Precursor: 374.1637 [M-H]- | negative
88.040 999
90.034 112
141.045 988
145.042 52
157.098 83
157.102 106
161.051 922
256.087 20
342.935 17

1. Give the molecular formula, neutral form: C18H22FN5O3
2. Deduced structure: COCC(=O)N1CCN(C(=O)NCc2ccc(-n3ccnc3)c(F)c2)CC1
3. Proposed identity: N-{[3-fluoro-4-(1H-imidazol-1-yl)phenyl]methyl}-4-(2-methoxyacetyl)piperazine-1-carboxamide
4. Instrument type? Bruker timsTOF Pro 2
5. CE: 60 eV
6. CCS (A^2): 198.4
